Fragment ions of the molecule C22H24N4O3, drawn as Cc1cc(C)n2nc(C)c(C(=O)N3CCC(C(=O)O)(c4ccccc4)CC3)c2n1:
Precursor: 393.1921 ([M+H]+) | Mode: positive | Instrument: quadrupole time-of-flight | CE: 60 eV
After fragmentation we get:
107.0610=6 133.0769=18 134.0742=3 160.0878=13 [C9H10N3+] 188.0828=100 [C10H10N3O+]
Collision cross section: 196.9
